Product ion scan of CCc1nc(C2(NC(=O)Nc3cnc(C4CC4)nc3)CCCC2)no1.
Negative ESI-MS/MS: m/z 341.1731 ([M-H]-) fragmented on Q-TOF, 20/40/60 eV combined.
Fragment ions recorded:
{"peaks": [[97.0409,66.7],[107.0616,5.6],[119.0604,6.8],[134.0711,25.5],[158.0718,5.8],[187.0987,4.0],[205.1096,7.2],[242.1415,35.4],[278.1389,10.0],[280.1553,100.0],[298.1669,72.0],[341.1733,92.7]]}
